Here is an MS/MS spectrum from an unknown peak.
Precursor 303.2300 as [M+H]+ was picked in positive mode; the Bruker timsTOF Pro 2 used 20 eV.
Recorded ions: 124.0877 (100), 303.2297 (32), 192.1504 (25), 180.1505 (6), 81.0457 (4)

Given [M+H]+, one obtains M = 303.2300 - 1.0073 = 302.2227 Da.
The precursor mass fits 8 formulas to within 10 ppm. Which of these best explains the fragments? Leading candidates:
C13H27FN6O -1.0 ppm, 78%
C18H29F3 +1.9 ppm, 0%
C16H26N6 +2.7 ppm, 97%
C20H30O2 -6.1 ppm, 0%
C13H30N6S -8.4 ppm, 78%
Best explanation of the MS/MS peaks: C16H26N6 (+2.7 ppm, RDBE 7).
Assign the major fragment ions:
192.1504 C11H18N3+, loss of C5H9N3
180.1505 C10H18N3+, loss of C6H9N3
124.0877 C6H10N3+, loss of C10H17N3
81.0457 C4H5N2+, loss of C12H22N4
Confirmed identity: [(1H-imidazol-2-yl)methyl](methyl){[(2R,3S)-1-methyl-2-(1-methyl-1H-pyrazol-4-yl)piperidin-3-yl]methyl}amine, C16H26N6, C1(c2cnn(C)c2)C(CN(C)Cc2ncc[nH]2)CCCN1C
